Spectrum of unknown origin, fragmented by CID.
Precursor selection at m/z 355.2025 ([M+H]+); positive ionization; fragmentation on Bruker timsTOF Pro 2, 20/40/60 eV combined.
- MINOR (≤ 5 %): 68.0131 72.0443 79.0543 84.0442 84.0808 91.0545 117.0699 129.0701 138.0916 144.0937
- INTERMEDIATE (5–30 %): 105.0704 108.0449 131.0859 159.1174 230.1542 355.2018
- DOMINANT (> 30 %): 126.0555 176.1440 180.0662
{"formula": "C21H26N2O3", "smiles": "Cc1ccc(C2CCCCN2C(=O)CCn2c(C)cc(O)cc2=O)cc1", "name": "4-hydroxy-6-methyl-1-{3-[2-(4-methylphenyl)piperidin-1-yl]-3-oxopropyl}-1,2-dihydropyridin-2-one"}
